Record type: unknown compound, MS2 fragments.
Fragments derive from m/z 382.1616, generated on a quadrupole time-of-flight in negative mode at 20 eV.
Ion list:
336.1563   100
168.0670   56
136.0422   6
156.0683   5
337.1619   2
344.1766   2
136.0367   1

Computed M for [M+HCOO]-: 382.1616 - 44.9982 = 337.1634
Accurate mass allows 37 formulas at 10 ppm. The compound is C16H23N3O5 (-1.1 ppm, 7 rings plus double bonds).
Peak-by-peak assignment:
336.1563 C16H22N3O5-, loss of formic acid from the adduct (CH2O2)
168.0670 C8H10NO3-, loss of C9H14N2O4
156.0683 C7H10NO3-, loss of C10H14N2O4
136.0422 C7H6NO2-, loss of C10H18N2O5
It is methyl 2-methyl-5-[({[1-(2-oxopyrrolidin-1-yl)propan-2-yl]carbamoyl}amino)methyl]furan-3-carboxylate, C16H23N3O5; SMILES string COC(=O)c1cc(CNC(=O)NC(C)CN2CCCC2=O)oc1C.
